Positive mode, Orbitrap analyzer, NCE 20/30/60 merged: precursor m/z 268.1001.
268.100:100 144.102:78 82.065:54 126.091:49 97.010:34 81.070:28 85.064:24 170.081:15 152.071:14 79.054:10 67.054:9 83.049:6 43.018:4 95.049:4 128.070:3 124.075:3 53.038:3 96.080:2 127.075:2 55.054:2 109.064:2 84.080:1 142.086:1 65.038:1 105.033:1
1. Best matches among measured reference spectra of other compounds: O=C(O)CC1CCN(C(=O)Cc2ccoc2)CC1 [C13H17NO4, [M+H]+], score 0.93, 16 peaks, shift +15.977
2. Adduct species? [M+H]+
3. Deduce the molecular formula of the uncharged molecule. C13H17NO3S
4. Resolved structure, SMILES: O=C(O)CC1CCN(C(=O)Cc2cccs2)CC1
